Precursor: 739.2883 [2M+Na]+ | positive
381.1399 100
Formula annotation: C20H20F2N2O2. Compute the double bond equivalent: 11. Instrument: Bruker timsTOF Pro 2. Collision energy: 20 eV. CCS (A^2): 260.1.
